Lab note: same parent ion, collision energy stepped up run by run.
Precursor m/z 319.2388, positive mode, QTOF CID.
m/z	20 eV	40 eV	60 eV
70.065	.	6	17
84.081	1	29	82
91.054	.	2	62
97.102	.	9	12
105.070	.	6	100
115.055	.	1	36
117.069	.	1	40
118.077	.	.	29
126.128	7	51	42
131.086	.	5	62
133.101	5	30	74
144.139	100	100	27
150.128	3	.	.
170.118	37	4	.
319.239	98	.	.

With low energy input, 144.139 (C8H18NO+) is the prominent product ion; with high energy input, 105.070 (C8H9+) is.
What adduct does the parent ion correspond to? [M+H]+. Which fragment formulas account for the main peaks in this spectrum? 170.118 C9H16NO2+, 144.139 C8H18NO+, 133.101 C10H13+, 131.086 C10H11+, 126.128 C8H16N+, 118.077 C9H10+, 117.069 C9H9+, 115.055 C9H7+. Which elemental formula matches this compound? C19H30N2O2. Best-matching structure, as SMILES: CCC1(CO)CCN(C(=O)NCCc2c(C)cccc2C)CC1.
